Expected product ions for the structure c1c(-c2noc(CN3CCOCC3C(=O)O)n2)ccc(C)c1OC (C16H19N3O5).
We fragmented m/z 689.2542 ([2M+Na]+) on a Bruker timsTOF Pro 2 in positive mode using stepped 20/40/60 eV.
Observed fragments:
#	m/z (Th)	Height	assignment
1	165.0641	0.03
2	166.0472	0.13	C6H9NNaO3+
3	356.1211	1.00	C16H19N3NaO5+
